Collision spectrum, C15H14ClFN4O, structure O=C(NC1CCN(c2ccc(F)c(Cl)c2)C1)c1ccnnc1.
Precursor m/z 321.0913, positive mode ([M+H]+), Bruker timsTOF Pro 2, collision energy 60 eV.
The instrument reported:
108.9843 15 C6H2Cl+
128.9908 100 C6H3ClF+
135.0486 24 C8H6FN+
148.0567 17 C9H7FN+
156.0019 62 C7H4ClFN+
156.9972 29
158.0178 24 C7H6ClFN+
161.0643 24 C10H8FN+
CCS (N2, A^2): 177.5
